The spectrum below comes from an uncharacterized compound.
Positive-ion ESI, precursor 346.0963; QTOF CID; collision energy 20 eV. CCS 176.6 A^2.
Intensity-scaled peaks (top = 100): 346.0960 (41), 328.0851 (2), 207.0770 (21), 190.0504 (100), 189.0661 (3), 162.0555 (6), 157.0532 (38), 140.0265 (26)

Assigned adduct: [M+H]+. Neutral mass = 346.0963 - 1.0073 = 345.0890 Da.
Within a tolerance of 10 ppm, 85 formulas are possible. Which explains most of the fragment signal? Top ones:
C15H15N5O3S -1.6 ppm, 100%
C12H13F2N5O5 +1.6 ppm, 100%
C17H16ClN3O3 +2.9 ppm, 100%
Explained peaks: C17H16ClN3O3 ties C15H15N5O3S. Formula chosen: C17H16ClN3O3 (+2.9 ppm, RDBE 11).
Identify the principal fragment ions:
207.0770 C10H11N2O3+, loss of C7H6ClN
190.0504 C10H8NO3+, loss of C7H9ClN2
189.0661 C10H9N2O2+, loss of C7H8ClNO
162.0555 C9H8NO2+, loss of C8H9ClN2O
157.0532 C7H10ClN2+, loss of C10H7NO3
140.0265 C7H7ClN+, loss of C10H10N2O3
Product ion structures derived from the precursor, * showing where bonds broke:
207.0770 *NC(=O)Cc1nc(-c2ccco2)oc1C
190.0504 *C(=O)Cc1nc(-c2ccco2)oc1C
162.0555 *Cc1nc(-c2ccco2)oc1C
157.0532 *NC(C)c1ccc(Cl)cn1
With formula C17H16ClN3O3, the structure that explains the spectrum is Cc1oc(-c2ccco2)nc1CC(=O)NC(C)c1ccc(Cl)cn1.
